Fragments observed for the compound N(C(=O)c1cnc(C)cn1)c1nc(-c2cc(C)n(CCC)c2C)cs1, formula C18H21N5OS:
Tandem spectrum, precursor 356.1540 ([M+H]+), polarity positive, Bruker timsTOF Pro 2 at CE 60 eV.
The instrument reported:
mz,intensity,formula
93.045,999,C5H5N2+
132.081,229,
192.060,299,C9H10N3S+
205.031,285,
218.039,297,C10H8N3OS+
219.046,245,C10H9N3OS+
220.052,297,
Collision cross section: 191.2
